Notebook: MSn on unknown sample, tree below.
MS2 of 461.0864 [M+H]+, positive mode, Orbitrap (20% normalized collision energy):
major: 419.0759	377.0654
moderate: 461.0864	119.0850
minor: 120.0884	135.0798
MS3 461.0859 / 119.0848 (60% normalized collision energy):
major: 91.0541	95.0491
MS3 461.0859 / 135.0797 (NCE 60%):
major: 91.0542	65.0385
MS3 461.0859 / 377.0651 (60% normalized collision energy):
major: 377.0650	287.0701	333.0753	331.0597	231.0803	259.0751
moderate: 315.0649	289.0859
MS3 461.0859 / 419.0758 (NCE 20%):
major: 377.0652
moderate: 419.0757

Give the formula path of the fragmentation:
C25H17O9+, minus C4H4O2 gives C21H13O7+
C25H17O9+, minus C2H2O gives C23H15O8+
Formula: C25H16O9
Smiles: CC(=O)Oc1ccc2c(c1)Oc1cc(OC(C)=O)ccc1C21OC(=O)c2ccc(C(=O)O)cc21
Name: 6-Carboxyfluorescein diacetate
